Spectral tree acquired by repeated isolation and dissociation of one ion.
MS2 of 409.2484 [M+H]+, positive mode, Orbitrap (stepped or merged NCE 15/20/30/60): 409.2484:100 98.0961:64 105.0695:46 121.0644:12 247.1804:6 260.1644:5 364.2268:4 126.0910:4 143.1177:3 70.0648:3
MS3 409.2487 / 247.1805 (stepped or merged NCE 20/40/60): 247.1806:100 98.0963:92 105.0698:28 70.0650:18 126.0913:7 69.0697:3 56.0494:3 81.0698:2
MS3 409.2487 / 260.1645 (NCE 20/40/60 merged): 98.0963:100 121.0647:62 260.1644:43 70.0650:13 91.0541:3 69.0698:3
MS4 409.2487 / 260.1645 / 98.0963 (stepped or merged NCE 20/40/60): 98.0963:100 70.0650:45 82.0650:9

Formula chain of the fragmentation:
C25H33N2O3+, minus C10H10O2 gives C15H23N2O+
C25H33N2O3+, minus C9H11NO gives C16H22NO2+, minus C10H10O2 gives C6H12N+
Formula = C25H32N2O3
Name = 1-[3-(4-METHOXYPHENYL)PROPANOYL]-3-METHYL-N-[(2-METHYLPHENYL)METHYL]PIPERIDINE-3-CARBOXAMIDE
Smiles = COc1ccc(CCC(=O)N2CCCC(C)(C(=O)NCc3ccccc3C)C2)cc1
